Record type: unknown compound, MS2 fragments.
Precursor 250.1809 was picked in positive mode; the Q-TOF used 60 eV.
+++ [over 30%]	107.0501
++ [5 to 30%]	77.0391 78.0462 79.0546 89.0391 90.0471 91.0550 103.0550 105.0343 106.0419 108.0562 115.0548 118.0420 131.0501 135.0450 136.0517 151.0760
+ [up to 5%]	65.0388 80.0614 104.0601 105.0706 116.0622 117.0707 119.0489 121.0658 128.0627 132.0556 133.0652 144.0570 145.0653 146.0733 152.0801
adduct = [M+H]+
formula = C15H23NO2
smiles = COc1ccc(CCC2CCCCN2)cc1OC
